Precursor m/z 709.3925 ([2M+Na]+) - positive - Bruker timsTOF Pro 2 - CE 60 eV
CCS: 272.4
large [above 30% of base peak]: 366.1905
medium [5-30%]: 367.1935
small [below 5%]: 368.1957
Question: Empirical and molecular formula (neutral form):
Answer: C18H25N5O2
Question: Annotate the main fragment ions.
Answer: 366.1905 C18H25N5NaO2+
